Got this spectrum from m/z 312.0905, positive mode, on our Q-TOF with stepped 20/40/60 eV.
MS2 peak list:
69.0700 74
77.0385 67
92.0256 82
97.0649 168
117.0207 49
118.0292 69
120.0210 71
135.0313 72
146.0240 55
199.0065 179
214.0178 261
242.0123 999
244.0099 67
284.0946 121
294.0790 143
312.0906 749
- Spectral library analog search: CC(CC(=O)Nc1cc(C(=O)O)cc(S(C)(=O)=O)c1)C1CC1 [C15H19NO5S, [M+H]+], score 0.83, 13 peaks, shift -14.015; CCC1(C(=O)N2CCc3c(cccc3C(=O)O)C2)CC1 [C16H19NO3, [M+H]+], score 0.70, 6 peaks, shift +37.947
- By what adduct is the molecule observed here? [M+H]+
- Formula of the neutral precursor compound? C14H17NO5S
- Assigned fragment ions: 294.0790 C14H16NO4S+, 284.0946 C13H18NO4S+, 242.0123 C9H8NO5S+, 214.0178 C8H8NO4S+, 199.0065 C8H7O4S+, 97.0649 C6H9O+, 92.0256 C6H4O+, 69.0700 C5H9+
- Compute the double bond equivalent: 7
- Write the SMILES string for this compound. CCC1(C(=O)Nc2cc(C(=O)O)cc(S(C)(=O)=O)c2)CC1
